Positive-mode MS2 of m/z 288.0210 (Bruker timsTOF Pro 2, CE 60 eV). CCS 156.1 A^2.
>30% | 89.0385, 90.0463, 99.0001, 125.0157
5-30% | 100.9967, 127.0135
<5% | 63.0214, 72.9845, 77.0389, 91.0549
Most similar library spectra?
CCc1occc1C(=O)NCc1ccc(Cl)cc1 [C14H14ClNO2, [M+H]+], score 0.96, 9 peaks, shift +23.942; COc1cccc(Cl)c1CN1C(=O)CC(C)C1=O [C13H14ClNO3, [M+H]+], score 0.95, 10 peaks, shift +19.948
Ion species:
[M+H]+
What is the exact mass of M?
287.0131
What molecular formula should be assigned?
C10H10ClN3O3S
From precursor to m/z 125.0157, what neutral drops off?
C3H5N3O3S
Class-specific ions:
125.0157 = chlorobenzyl
Substructures:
sulfonamide, benzene ring, aryl chloride
Top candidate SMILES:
Cc1ccc(Cl)c(S(=O)(=O)Nc2nonc2C)c1
